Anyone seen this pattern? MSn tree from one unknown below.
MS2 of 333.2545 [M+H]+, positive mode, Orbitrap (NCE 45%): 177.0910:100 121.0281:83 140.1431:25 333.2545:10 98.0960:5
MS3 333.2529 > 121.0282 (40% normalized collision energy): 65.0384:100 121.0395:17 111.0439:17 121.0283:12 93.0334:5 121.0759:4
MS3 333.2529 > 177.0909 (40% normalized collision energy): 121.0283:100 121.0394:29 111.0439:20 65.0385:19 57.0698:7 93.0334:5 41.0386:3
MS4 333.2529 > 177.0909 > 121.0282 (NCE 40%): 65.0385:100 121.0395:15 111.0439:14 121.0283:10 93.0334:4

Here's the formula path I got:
C20H33N2O2+ -(C13H28N2)-> C7H5O2+
C20H33N2O2+ -(C9H20N2)-> C11H13O2+ -(C4H8)-> C7H5O2+
1. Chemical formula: C20H32N2O2
2. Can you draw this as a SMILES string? CCCCOc1ccc(C(=O)NCC2CCN(C(C)C)CC2)cc1
